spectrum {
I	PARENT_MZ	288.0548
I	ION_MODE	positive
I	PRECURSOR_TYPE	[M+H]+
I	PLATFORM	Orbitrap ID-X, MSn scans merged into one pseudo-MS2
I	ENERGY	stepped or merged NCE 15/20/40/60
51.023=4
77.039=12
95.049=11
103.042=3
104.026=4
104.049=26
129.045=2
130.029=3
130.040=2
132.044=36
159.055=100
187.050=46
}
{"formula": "C12H9N5O2S", "groups": "amide, benzene ring", "name": "2-(1-oxophthalazin-2(1H)-yl)-N-(1,3,4-thiadiazol-2-yl)acetamide", "smiles": "O=C(Cn1ncc2ccccc2c1=O)Nc1nncs1"}
